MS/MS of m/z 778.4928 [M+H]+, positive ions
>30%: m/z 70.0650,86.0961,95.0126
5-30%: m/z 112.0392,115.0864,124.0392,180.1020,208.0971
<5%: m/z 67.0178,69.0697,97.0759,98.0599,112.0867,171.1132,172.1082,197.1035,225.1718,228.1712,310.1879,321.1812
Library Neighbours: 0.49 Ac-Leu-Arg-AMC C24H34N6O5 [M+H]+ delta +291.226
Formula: C36H63N11O8
Precursor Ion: C36H64N11O8+
Fragments: 180.1020 C10H14NO2+; 115.0864 C5H11N2O+; 95.0126 C5H3O2+; 86.0961 C5H12N+; 70.0650 C4H8N+
Name: 2-furoyl-LIGRLO-amide
Smiles: N(CCCC(NC(=O)CNC(=O)C(NC(=O)C(CC(C)C)NC(=O)c1ccco1)C(C)CC)C(=O)NC(CC(C)C)C(=O)NC(CCCN)C(N)=O)=C(N)N
Instrument: Orbitrap ID-X, MSn scans merged into one pseudo-MS2
Collision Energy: NCE 20/40/45/60 merged
